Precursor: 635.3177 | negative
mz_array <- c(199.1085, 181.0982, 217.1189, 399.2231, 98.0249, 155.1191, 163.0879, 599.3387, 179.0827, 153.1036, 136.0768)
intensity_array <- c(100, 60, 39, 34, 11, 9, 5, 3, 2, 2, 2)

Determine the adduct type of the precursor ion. [M+Cl]-. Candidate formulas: C27H48N6O9 (0.0 ppm), C27H50FN8O2PS (-2.7 ppm), C39H44N4O2 (+3.1 ppm), C31H43F3N8O (-4.8 ppm); 147 CHNOPSFCl formulas within 5 ppm. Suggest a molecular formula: C27H48N6O9. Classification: Macrolactams. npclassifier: Amino acids and Peptides / Oligopeptides / Cyclic peptides. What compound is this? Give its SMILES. C1CC(=O)N(O)CCCCCNC(=O)CCC(=O)N(O)CCCCCNC(=O)CCC(=O)N(O)CCCCCNC1=O. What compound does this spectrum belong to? Nocardamine. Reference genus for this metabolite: Streptomyces. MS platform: Orbitrap ID-X. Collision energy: NCE 30%.
